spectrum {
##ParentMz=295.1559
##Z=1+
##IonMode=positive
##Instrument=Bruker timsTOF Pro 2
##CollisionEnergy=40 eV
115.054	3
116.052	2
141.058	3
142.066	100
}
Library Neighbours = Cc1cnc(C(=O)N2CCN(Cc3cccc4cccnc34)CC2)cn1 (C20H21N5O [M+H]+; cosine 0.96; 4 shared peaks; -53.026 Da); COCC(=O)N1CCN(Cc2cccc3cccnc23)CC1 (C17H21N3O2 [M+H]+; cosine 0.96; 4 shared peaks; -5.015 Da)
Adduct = [M+H]+
Neutral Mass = 294.1481
Candidate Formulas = C17H18N4O (+1.9 ppm), C9H19F5N4O (+2.5 ppm), C16H23ClN2O (-4.3 ppm); 22 CHNOPSFCl formulas within 10 ppm
Formula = C17H18N4O
Fragments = 142.066 C10H8N+; 141.058 C10H7N+
Groups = amide, benzene ring, pyridine, pyrazole
Smiles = c1ccc2cccc(Cn3ccc(NC(=O)CCC)n3)c2n1
